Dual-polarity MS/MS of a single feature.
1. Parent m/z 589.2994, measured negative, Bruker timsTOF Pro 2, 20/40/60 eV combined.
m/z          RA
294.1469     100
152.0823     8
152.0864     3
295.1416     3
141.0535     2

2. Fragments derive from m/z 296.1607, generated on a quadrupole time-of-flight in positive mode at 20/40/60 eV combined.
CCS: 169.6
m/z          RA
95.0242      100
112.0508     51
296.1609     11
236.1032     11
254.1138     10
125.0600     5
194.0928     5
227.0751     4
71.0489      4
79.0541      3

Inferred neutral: 295.1533 from 589.2994 as [2M-H]-; 295.1534 from 296.1607 as [M+H]+
formula: C14H21N3O4
fragments: from the [2M-H]- precursor, 294.1469 C14H20N3O4-; 152.0823 C7H10N3O-
smiles: CC(C)n1nccc1C(=O)NC1(CC(=O)O)CCOCC1
name: 2-{4-[1-(propan-2-yl)-1H-pyrazole-5-amido]oxan-4-yl}acetic acid
